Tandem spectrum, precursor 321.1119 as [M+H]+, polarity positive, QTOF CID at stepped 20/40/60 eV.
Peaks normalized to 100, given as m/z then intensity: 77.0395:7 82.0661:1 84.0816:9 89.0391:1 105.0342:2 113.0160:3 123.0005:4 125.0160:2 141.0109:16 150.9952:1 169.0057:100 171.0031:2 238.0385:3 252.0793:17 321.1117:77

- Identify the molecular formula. C15H17ClN4O2
- Please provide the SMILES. O=C(O)c1ccc(Cl)c(CN2CCCC(n3cncn3)C2)c1
